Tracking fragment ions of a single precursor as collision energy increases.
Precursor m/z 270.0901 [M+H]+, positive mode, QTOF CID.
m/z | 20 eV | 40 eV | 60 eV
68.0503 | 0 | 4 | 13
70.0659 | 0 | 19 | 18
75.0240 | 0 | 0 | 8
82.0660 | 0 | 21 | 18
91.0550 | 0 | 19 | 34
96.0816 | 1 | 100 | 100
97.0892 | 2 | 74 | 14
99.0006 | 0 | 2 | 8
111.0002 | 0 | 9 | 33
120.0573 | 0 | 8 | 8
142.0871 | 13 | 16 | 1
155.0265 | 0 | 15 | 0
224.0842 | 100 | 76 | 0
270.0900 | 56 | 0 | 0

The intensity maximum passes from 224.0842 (C12H15ClNO+) at low energy to 96.0816 (C6H10N+) at high energy.
Assign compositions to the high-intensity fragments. 224.0842 C12H15ClNO+, 155.0265 C8H8ClO+, 142.0871 C7H12NO2+, 111.0002 C6H4Cl+, 97.0892 C6H11N+, 96.0816 C6H10N+, 91.0550 C7H7+, 82.0660 C5H8N+. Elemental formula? C13H16ClNO3. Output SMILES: O=C(O)C1CCCN1CCOc1ccc(Cl)cc1.
